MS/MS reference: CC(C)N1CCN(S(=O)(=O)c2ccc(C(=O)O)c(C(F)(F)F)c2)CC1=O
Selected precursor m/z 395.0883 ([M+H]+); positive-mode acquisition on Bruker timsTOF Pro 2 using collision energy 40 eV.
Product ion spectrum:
99.056 17 C4H7N2O+
151.019 13 C8H4FO2+
169.010 10
173.021 11 C8H4F3O+
189.015 15 C8H4F3O2+
214.981 9 C8H4FO4S+
217.022 24
252.977 47
271.068 18
296.020 73 C10H9F3NO4S+
325.046 100 C11H12F3N2O4S+
335.031 32 C12H10F3N2O4S+
CCS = 190.2
